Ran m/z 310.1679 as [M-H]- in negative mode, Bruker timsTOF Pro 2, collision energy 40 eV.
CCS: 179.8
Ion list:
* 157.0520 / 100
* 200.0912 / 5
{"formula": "C17H21N5O", "fragments": "157.0520 C8H5N4-", "smiles": "C1CCCCC1C(=O)NCCNc1nc2ccccn2c1C#N", "name": "N-[2-({3-cyanoimidazo[1,2-a]pyridin-2-yl}amino)ethyl]cyclohexanecarboxamide"}
